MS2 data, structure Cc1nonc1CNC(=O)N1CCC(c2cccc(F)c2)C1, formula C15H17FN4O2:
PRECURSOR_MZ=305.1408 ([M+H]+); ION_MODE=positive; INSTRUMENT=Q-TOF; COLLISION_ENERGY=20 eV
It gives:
109.046  2, 149.077  100, 164.088  4, 166.103  7, 192.082  81,
305.141  8
CCS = 173.3
